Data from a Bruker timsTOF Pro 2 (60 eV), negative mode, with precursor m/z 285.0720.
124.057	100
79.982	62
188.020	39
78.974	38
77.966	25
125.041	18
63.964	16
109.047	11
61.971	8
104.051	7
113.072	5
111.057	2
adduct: [M-H]-
candidate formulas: C12H15FN2O3S (+1.9 ppm), C10H17F2O5P (+3.9 ppm), C9H14ClF3N4O (-5.4 ppm); 44 CHNOPSFCl formulas within 10 ppm
formula: C12H15FN2O3S
fragments: 188.020 C7H7FNO2S-; 79.982 H2NO2S-; 78.974 HNO2S-
smiles: c1cc(S(=O)(=O)NC2CCC(=O)NC2)cc(C)c1F
